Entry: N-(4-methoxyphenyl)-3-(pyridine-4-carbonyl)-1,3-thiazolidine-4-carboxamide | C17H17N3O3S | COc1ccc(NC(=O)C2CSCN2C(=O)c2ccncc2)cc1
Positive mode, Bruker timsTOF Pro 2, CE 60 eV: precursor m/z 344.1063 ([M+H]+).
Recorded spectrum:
|m/z|Int.|
|:---|:---|
|79.042|1000|
|80.050|602|
|112.022|164|
|147.056|162|
|78.034|154|
|119.061|148|
|107.037|128|
|93.057|114|
|105.045|108|
|106.029|103|
|195.079|98|
|121.076|78|
|123.056|63|
|94.065|62|
|124.040|57|
|140.016|57|
|86.006|50|
|163.033|49|
|96.045|49|
|108.044|40|
